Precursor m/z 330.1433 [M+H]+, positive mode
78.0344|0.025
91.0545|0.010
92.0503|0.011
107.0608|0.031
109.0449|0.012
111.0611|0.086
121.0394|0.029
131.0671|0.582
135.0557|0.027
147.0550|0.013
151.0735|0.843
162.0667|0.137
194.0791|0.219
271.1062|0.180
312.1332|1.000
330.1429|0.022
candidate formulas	C11H20N7O3P (-1.5 ppm), C9H23N5O6S (-2.7 ppm), C15H18F3N3O2 (+2.8 ppm), C10H19ClF3N7 (+5.4 ppm), C13H26F2NO2PS (-9.0 ppm); 48 CHNOPSFCl formulas within 10 ppm
formula	C15H18F3N3O2
precursor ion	C15H19F3N3O2+
fragments	312.1332 C15H17F3N3O+; 271.1062 C13H14F3N2O+; 194.0791 C8H11F3NO+; 151.0735 C7H10F3+; 131.0671 C7H9F2+
smiles	CNC(=O)c1ccc(C(=O)NC2CCC(C(F)(F)F)CC2)cn1
instrument	Bruker timsTOF Pro 2
collision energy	40 eV
ccs	181.9
